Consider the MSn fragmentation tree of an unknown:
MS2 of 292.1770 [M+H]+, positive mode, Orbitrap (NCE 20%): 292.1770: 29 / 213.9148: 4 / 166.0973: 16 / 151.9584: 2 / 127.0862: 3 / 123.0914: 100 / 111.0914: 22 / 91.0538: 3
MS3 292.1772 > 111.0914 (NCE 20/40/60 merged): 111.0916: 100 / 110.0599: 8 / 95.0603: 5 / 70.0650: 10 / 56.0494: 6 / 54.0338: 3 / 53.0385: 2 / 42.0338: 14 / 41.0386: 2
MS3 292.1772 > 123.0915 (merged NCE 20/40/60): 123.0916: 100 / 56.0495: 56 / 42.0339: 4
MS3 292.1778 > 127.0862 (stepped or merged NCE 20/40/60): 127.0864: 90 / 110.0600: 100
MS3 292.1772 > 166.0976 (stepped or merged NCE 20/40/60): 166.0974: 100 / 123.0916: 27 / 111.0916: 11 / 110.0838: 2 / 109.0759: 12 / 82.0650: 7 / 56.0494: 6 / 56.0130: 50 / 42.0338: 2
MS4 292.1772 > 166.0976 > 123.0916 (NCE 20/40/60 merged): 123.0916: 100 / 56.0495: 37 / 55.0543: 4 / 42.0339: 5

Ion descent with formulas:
C14H22N5O2+ -(C8H11N3O2)-> C6H11N2+
C14H22N5O2+ -(C7H11N3O2)-> C7H11N2+
C14H22N5O2+ -(C8H11N3O)-> C6H11N2O+
C14H22N5O2+ -(C6H10N2O)-> C8H12N3O+ -(CHNO)-> C7H11N2+
Question: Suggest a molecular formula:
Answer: C14H21N5O2
Question: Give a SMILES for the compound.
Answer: CCc1onc(C)c1NC(=O)NCc1c(C)nn(C)c1C
